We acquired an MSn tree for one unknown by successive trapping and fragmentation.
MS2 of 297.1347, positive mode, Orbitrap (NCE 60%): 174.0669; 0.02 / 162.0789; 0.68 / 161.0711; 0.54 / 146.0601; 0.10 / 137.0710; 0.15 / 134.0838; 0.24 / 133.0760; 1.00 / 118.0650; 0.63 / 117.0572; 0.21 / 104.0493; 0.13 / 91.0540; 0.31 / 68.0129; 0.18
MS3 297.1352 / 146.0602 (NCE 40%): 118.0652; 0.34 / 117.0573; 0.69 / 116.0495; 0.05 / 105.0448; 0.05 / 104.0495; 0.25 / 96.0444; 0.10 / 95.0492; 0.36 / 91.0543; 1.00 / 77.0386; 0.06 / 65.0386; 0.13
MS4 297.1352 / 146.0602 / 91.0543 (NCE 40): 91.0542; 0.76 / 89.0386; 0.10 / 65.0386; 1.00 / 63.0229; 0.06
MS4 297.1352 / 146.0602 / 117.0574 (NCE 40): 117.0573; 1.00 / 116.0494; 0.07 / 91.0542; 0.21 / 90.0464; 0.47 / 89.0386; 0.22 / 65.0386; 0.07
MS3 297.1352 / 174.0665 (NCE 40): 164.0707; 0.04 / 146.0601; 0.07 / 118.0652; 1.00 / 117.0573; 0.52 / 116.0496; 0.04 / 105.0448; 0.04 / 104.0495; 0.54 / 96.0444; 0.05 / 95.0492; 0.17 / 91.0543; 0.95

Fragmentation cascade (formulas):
C16H17N4O2+, minus C7H9N3O gives C9H8NO+, minus C2HNO gives C7H7+
C16H17N4O2+, minus C7H9N3O gives C9H8NO+, minus CHO gives C8H7N+
C16H17N4O2+, minus C7H9NO gives C9H8N3O+
{"adduct": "[M+H]+", "formula": "C16H16N4O2", "smiles": "c1cc(N=Nc2cc(C)c(O)cc2N)cc2c1NC(=O)CC2"}
